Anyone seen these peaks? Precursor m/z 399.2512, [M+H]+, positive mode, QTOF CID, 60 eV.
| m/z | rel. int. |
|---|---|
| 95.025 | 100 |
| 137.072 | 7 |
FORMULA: C21H30N6O2
FRAGMENTS: 137.072 C7H9N2O+; 95.025 C4H3N2O+
RDBE: 10
SMILES: CC(C)n1cc(C(=O)N2CC(CNC(=O)C3(C)CC3)C(c3cncn3C)C2)cn1
